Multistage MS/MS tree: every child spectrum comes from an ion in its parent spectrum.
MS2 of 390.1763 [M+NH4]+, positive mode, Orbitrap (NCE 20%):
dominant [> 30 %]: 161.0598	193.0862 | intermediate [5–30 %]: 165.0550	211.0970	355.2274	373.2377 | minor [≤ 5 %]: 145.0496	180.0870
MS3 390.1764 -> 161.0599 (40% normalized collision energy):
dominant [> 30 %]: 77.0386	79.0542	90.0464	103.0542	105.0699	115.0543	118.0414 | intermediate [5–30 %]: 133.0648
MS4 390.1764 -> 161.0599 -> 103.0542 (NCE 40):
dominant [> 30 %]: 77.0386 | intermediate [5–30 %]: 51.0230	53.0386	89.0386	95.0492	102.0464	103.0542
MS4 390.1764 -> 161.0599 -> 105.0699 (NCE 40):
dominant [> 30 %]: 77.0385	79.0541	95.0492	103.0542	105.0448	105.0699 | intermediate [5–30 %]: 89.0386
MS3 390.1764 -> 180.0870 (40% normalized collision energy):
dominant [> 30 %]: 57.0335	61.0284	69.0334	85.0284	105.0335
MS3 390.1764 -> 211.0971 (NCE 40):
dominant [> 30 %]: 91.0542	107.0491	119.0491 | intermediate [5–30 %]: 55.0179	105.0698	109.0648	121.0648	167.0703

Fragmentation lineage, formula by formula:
C17H28NO9+ -(C7H19NO7)-> C10H9O2+ -(C2H2O2)-> C8H7+
C17H28NO9+ -(C7H19NO7)-> C10H9O2+ -(C2O2)-> C8H9+
C17H28NO9+ -(C6H13NO5)-> C11H15O4+
formula	C17H24O9
np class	Terpenoids > Monoterpenoids
smiles	COc1cc(C=CCO)cc(OC)c1OC1OC(CO)C(O)C(O)C1O
name	Syringin
reported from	Eleutherococcus senticosus, Viscum album, Magnolia obovata, Magnolia sieboldii and others
